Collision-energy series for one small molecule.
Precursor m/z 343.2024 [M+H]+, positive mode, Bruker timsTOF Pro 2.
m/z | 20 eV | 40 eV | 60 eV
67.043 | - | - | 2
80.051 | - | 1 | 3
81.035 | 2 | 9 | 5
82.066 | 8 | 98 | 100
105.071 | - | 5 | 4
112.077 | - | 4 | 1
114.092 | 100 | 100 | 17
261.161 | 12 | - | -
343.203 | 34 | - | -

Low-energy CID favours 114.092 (C6H12NO+), whereas high-energy CID favours 82.066 (C5H8N+).
{"fragments": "261.161 C15H21N2O2+, 114.092 C6H12NO+, 82.066 C5H8N+", "formula": "C20H26N2O3", "smiles": "COC1CC(C(=O)N(Cc2cccc(C)c2)Cc2ccco2)N(C)C1"}
